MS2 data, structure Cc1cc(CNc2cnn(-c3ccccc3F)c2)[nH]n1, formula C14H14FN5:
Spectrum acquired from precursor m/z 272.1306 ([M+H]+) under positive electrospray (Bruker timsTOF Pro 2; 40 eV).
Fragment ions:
strong (>30%): 95.0612 [C5H7N2+]
medium (5-30%): 122.0405 124.0564 134.0718 151.0674 161.0519 [C9H6FN2+] 178.0781 [C9H9FN3+]
weak (<5%): 107.0609 131.0611 134.0406 158.0720 [C9H8N3+] 235.0982 [C14H11N4+]
CCS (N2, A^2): 167.4
